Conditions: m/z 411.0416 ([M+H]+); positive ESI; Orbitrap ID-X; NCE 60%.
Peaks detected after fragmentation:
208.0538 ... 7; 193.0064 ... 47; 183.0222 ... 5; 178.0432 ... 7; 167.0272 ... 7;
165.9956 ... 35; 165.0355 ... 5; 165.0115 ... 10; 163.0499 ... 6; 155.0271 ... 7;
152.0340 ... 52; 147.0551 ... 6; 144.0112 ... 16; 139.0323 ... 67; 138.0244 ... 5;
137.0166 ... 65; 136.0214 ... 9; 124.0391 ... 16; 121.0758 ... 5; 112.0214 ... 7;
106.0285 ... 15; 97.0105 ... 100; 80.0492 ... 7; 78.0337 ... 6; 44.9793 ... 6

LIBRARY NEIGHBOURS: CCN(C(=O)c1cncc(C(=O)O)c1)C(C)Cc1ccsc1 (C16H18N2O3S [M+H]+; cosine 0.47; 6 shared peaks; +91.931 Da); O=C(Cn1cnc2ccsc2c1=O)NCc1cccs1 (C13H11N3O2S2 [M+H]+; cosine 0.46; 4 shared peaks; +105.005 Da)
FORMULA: C15H14N4O6S2
PRECURSOR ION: C15H15N4O6S2+
FRAGMENTS: 193.0064 C8H5N2O2S+; 165.9956 C7H4NO2S+; 152.0340 C7H6NO3+; 144.0112 C5H6NO2S+; 139.0323 C6H7N2S+; 137.0166 C6H5N2S+; 124.0391 C6H6NO2+; 106.0285 C6H4NO+
RDBE: 11
CLASS: Organoheterocyclic compounds > Lactams > Beta lactams
SMILES: Nc1nc(C(=CCC(=O)O)C(=O)NC2C(=O)N3C(C(=O)O)=CCSC23)cs1
NAME: ceftibuten
